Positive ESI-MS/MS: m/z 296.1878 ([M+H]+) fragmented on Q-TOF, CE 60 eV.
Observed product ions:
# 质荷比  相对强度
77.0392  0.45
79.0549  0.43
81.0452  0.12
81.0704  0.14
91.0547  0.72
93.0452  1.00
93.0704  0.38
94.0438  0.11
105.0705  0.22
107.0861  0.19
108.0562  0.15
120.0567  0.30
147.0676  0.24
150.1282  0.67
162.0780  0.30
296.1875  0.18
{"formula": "C17H21N5", "name": "4-[6-(1H-pyrazol-1-yl)pyrazin-2-yl]-4-azatricyclo[4.3.1.1,3,8]undecane", "smiles": "c1cnn(-c2cncc(N3CC4CC5CC(C4)CC3C5)n2)c1"}
